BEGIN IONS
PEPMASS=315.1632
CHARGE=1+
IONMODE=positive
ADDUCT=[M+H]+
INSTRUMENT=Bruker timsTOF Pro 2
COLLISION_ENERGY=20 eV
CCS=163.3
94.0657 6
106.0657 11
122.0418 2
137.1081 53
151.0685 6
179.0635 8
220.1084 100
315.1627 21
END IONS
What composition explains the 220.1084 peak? C11H14N3O2+. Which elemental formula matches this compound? C14H20F2N4O2. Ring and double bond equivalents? 6. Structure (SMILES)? CN(CCc1ccccn1)C(=O)CNC(=O)N(C)CC(F)F.
